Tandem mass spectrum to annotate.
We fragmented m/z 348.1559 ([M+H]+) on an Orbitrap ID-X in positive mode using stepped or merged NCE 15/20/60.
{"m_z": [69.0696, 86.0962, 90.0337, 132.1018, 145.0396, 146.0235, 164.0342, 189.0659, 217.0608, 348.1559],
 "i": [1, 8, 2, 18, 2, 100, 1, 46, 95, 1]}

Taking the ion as [M+H]+, the neutral mass is 348.1559 - 1.0073 = 347.1486 Da.
Candidates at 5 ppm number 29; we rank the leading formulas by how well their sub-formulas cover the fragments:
C17H21N3O5 +1.4 ppm, 100%
C9H23ClFN7O4 +0.6 ppm, 62%
C14H25ClF3NO3 +3.2 ppm, 62%
Taking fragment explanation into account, C17H21N3O5 ranks highest (+1.4 ppm; RDBE 9).
Reading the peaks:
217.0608 C11H9N2O3+, loss of C6H13NO2
189.0659 C10H9N2O2+, loss of C7H13NO3
146.0235 C8H4NO2+, loss of C9H18N2O3
132.1018 C6H14NO2+, loss of C11H8N2O3
86.0962 C5H12N+, loss of C12H10N2O5; leucine/isoleucine immonium
What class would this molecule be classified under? Organic acids and derivatives / Carboxylic acids and derivatives
Confirmed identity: EiM07-17663, C17H21N3O5, O=C(O)C(NC(=O)C(C)n1c(=O)[nH]c2ccccc2c1=O)C(C)CC
